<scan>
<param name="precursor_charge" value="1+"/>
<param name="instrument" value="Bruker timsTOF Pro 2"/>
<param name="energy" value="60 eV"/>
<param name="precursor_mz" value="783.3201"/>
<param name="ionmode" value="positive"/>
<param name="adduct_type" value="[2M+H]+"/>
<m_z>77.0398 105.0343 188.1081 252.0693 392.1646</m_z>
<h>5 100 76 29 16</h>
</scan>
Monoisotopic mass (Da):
391.1566
Fragment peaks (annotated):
252.0693 C12H14NO3S+, 188.1081 C12H14NO+, 105.0343 C7H5O+, 77.0398 C6H5+
Molecular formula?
C19H25N3O4S
Double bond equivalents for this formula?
9
Structural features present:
amide; sulfonamide; benzene ring; piperidine
Best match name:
1-benzoyl-N-{[3-(propan-2-yl)-1,2-oxazol-5-yl]methyl}piperidine-3-sulfonamide
SMILES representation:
CC(C)c1cc(CNS(=O)(=O)C2CCCN(C(=O)c3ccccc3)C2)on1
